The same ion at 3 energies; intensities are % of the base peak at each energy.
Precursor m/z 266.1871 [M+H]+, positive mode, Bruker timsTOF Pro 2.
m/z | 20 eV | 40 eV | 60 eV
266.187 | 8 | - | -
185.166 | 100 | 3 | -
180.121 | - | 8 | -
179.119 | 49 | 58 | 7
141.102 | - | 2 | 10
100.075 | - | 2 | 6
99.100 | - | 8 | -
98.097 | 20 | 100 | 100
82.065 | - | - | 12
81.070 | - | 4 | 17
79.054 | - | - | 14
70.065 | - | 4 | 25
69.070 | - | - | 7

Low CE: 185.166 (C10H21N2O+) most intense. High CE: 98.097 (C6H12N+) most intense.
{"fragments": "185.166 C10H21N2O+, 179.119 C10H15N2O+, 98.097 C6H12N+, 82.065 C5H8N+, 81.070 C6H9+, 79.054 C6H7+, 70.065 C4H8N+", "formula": "C14H23N3O2", "smiles": "C#CCNC(=O)N1CCCCC1CN1CCOCC1", "name": "2-[(morpholin-4-yl)methyl]-N-(prop-2-yn-1-yl)piperidine-1-carboxamide"}
